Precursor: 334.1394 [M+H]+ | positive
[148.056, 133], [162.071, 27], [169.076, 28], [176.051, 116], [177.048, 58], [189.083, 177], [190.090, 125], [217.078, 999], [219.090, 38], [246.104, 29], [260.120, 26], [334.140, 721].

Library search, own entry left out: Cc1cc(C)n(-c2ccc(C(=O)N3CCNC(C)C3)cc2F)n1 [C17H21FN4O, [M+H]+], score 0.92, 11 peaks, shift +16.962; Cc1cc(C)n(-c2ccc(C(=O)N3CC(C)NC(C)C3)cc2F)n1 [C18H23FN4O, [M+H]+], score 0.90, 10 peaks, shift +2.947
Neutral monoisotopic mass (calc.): 333.1311
Which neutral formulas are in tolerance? C15H25FNO2PS (-1.9 ppm), C22H17F2N (-2.3 ppm), C17H20FN3OS (+3.0 ppm), C10H24ClN3O7 (+5.5 ppm), C14H18F3N3O3 (+6.3 ppm); 54 CHNOPSFCl formulas within 10 ppm
Formula: C17H20FN3OS
Q: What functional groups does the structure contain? amide; thioether; benzene ring; pyrazole; aryl fluoride
In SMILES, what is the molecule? C1CCN(C(=O)c2ccc(-n3nc(C)cc3C)c(F)c2)CCS1
Which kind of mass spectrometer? Bruker timsTOF Pro 2
Energy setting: 40 eV
CCS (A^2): 184.8
